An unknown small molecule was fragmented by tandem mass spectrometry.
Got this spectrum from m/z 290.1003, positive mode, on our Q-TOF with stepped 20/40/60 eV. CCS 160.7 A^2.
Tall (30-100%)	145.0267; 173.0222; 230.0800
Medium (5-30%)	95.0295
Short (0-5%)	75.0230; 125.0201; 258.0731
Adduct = [M+H]+
Formula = C13H14F3NO3
Smiles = c1cc(C(F)(F)F)ccc1C(=O)NC(C)(C)C(=O)OC
